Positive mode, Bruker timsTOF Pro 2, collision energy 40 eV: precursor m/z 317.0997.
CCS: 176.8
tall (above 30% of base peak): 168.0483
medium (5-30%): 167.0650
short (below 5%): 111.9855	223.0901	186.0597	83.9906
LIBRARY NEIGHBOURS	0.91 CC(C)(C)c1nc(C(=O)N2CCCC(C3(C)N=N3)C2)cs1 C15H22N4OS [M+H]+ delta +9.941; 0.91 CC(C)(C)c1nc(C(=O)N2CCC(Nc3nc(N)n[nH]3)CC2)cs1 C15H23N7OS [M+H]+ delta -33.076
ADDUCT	[M+H]+
NEUTRAL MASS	316.0915
FORMULA	C13H20N2O3S2
SMILES	CC1C(NC(=O)c2csc(C(C)(C)C)n2)CCS1(=O)=O
